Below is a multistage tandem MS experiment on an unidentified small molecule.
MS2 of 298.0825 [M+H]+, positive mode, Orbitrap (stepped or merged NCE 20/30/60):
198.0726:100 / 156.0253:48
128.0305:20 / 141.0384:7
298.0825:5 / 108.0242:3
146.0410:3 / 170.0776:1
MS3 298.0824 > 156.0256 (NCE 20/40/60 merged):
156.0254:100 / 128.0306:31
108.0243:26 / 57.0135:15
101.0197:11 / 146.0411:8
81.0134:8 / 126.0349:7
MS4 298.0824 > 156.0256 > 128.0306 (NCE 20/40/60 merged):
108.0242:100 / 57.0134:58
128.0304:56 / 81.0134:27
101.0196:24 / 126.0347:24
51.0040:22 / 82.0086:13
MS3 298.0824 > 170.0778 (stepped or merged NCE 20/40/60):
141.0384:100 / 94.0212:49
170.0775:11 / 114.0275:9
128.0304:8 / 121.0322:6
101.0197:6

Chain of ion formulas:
C13H14F2N3OS+ -(C6H10N2S)-> C7H4F2NO+ -(CO)-> C6H4F2N+
C13H14F2N3OS+ -(C4H4N2OS)-> C9H10F2N+
{"formula": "C13H13F2N3OS", "smiles": "CCCNc1c(F)cc(C(=O)Nc2nccs2)cc1F"}
